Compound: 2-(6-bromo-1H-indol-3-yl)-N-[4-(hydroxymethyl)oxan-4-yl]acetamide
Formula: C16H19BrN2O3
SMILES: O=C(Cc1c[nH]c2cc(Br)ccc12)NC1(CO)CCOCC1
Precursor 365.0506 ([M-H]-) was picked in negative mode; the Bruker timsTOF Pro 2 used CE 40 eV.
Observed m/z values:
(78.9176,100) = Br-
(207.9748,67) = C9H7BrN-
(208.9829,11)
(365.0491,63) = C16H18BrN2O3-
Collision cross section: 185.8
